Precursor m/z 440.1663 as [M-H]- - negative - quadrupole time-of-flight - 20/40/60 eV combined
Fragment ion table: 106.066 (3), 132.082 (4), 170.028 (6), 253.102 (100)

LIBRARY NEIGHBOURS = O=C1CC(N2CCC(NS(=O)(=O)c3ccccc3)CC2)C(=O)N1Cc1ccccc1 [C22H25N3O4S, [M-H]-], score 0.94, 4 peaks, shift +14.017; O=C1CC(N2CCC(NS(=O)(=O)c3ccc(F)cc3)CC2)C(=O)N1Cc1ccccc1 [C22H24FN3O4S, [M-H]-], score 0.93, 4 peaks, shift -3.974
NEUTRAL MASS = 441.1722
FORMULA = C23H27N3O4S
FRAGMENTS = 170.028 C7H8NO2S-; 132.082 C9H10N-; 106.066 C7H8N-
SMILES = Cc1cccc(S(=O)(=O)NC2CCN(C3CC(=O)N(Cc4ccccc4)C3=O)CC2)c1
